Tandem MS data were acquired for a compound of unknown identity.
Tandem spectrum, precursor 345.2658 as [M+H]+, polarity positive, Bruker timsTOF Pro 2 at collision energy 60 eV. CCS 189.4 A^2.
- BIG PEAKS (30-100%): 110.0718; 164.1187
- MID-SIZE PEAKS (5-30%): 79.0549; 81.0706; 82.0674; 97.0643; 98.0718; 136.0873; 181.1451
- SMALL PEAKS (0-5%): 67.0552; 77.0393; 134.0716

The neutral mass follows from [M+H]+ as 345.2658 - 1.0073 = 344.2585 Da.
Of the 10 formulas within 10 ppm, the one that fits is C20H32N4O (+2.6 ppm, RDBE 7).
Breaking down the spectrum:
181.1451 C9H17N4+, loss of C11H16O
164.1187 C9H14N3+, loss of C11H19NO
136.0873 C7H10N3+, loss of C13H23NO
110.0718 C5H8N3+, loss of C15H25NO
81.0706 C6H9+, loss of C14H24N4O
Assigned: 3,3-dicyclobutyl-1-{4-[(4-methyl-4H-1,2,4-triazol-3-yl)methyl]piperidin-1-yl}propan-1-one / C20H32N4O / Cn1cnnc1CC1CCN(C(=O)CC(C2CCC2)C2CCC2)CC1
